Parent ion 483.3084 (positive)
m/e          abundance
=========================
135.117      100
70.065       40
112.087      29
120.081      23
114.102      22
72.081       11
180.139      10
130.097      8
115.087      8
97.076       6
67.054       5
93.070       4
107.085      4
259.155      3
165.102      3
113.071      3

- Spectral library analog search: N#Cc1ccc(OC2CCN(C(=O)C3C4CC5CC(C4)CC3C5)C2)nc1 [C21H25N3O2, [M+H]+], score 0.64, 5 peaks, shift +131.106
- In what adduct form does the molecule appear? [M+H]+
- Molecular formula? C26H38N6O3
- Key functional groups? amide; guanidine; benzene ring
- Compound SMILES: NC(=O)C(Cc1ccccc1)NC(=O)C(CCCN=C(N)N)NC(=O)C12CC3CC(CC(C3)C1)C2
- Which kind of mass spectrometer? Orbitrap ID-X
- Collision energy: 60% (normalized)
